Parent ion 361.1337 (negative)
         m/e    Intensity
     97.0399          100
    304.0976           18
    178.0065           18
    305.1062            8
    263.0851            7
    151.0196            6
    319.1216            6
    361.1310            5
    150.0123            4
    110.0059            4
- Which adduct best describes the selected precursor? [M-H]-
- Mass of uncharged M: 362.1413
- What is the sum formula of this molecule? C17H22N4O3S
- Exercise: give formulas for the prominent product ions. 263.0851 C13H15N2O2S-
- State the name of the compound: 1-ACETYL-N-[5-(5-ETHYL-1,3,4-OXADIAZOL-2-YL)-2-METHYLTHIOPHEN-3-YL]PIPERIDINE-4-CARBOXAMIDE
- Predicted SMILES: CCc1nnc(-c2cc(NC(=O)C3CCN(C(C)=O)CC3)c(C)s2)o1
- MS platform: Orbitrap ID-X
- Energy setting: NCE 30
